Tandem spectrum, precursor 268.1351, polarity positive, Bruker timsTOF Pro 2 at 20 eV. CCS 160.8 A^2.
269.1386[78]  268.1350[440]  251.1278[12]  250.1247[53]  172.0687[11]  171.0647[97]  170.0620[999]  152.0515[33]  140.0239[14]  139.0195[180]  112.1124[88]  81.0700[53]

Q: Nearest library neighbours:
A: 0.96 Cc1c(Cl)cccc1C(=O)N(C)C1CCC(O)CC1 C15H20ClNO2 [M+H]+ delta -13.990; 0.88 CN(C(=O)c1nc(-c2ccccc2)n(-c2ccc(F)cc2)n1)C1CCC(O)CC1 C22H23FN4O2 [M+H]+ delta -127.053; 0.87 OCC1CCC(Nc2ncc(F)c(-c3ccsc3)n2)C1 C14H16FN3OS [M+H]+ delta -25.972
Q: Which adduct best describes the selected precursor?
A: [M+H]+
Q: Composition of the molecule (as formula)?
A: C14H18FNO3
Q: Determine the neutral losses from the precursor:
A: H2O (water) to 250.1247
Q: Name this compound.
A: 2-fluoro-4-hydroxy-N-methyl-N-[(1r,4r)-4-hydroxycyclohexyl]benzamide
Q: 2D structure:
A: N(C)(C(=O)c1ccc(O)cc1F)C1CCC(O)CC1
